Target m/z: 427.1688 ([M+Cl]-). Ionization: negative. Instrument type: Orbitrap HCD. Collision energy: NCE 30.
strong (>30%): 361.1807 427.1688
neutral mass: 392.1999
formula: C22H29FO5
precursor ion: C22H29ClFO5-
class: Steroids and steroid derivatives / Hydroxysteroids
smiles: CC1CC2C3CCC4=CC(=O)C=CC4(C)C3(F)C(O)CC2(C)C1(O)C(=O)CO
